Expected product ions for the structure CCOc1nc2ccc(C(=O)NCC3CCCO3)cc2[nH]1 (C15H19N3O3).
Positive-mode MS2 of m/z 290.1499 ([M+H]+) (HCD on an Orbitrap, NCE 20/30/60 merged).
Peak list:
161.0344/100
189.0658/37
151.0498/34
262.1184/32
290.1498/27
133.0392/15
105.0443/10
134.0471/7
135.0550/3
